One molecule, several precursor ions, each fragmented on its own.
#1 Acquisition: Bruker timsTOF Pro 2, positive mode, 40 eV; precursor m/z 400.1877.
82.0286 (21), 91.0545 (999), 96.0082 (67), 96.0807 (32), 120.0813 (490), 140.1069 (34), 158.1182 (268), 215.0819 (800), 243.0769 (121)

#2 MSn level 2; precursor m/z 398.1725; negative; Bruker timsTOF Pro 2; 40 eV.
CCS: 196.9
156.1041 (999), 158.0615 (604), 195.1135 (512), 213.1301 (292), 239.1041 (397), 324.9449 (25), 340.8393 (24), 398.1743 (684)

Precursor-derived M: 399.1804 from 400.1877 as [M+H]+; 399.1798 from 398.1725 as [M-H]-.
Formula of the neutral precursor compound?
C21H25N3O5
Which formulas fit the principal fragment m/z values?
from the [M-H]- precursor, 156.1041 C8H14NO2-
Canonical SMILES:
O=C(O)CCC1CCCN(C(=O)Cn2c(=O)ccn(Cc3ccccc3)c2=O)C1
Compound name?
3-{1-[2-(3-benzyl-2,6-dioxo-1,2,3,6-tetrahydropyrimidin-1-yl)acetyl]piperidin-3-yl}propanoic acid
